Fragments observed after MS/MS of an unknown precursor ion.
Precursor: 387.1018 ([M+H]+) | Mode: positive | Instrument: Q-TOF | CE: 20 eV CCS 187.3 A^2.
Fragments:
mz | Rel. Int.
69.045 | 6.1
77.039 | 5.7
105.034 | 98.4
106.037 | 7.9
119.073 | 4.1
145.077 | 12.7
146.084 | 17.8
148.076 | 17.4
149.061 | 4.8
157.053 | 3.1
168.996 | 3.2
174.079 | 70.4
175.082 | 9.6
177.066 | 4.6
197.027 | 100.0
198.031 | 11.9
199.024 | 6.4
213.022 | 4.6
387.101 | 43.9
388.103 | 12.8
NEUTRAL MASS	386.0936
PRECURSOR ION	C19H19N2O5S+
FORMULA	C19H18N2O5S
RDBE	12
SMILES	CCOC(=O)c1ccc(S(=O)(=O)Nc2c(C)noc2-c2ccccc2)cc1
